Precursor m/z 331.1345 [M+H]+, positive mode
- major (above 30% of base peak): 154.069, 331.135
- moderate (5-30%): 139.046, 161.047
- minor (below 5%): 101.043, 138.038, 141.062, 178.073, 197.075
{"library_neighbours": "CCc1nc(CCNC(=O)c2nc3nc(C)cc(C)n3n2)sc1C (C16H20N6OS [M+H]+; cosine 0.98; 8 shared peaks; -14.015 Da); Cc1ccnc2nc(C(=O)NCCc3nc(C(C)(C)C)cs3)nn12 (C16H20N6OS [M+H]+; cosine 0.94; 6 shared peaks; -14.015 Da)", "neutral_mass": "330.1263", "formula": "C15H18N6OS", "rdbe": "10", "groups": "amide; thiazole; pyrimidine", "smiles": "CCc1nc(CCNC(=O)c2nc3nccc(C)n3n2)sc1C", "name": "N-[2-(4-ethyl-5-methyl-1,3-thiazol-2-yl)ethyl]-7-methyl-[1,2,4]triazolo[1,5-a]pyrimidine-2-carboxamide", "instrument": "Bruker timsTOF Pro 2", "collision_energy": "20/40/60 eV combined", "ccs": "180.1"}
